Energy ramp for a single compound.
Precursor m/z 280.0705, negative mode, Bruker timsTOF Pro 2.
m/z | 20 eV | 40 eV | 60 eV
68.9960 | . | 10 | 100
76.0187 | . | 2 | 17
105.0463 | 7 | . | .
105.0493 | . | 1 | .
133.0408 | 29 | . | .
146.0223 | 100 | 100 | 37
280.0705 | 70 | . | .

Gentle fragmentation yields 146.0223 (C6H3F3N-) as the main ion, while stronger fragmentation makes 68.9960 (CF3-) the main ion.
Adduct	[M-H]-
Fragments	146.0223 C6H3F3N-, 133.0408 C7H5N2O-, 76.0187 C5H2N-, 68.9960 CF3-
Formula	C13H10F3N3O
Smiles	c1cc(C(=O)NCc2ccccn2)cnc1C(F)(F)F
